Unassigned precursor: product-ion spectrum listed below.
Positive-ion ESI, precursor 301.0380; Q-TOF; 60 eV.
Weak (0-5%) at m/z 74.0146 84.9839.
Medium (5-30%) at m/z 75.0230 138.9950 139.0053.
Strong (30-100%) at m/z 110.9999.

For [M+H]+ the neutral molecule weighs 301.0380 - 1.0073 = 300.0307.
Accurate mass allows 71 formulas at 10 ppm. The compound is C15H9ClN2O3 (+1.8 ppm, 12 rings plus double bonds).
Sub-formulas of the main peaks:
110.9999 C6H4Cl+, loss of C9H6N2O3
75.0230 C6H3+, loss of C9H7ClN2O3
74.0146 C6H2+, loss of C9H8ClN2O3
Cleavage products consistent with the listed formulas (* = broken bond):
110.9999 *c1cccc(Cl)c1
So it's c1(-c2nnc(-c3cccc(Cl)c3)o2)ccccc1C(=O)O, which fits C15H9ClN2O3.
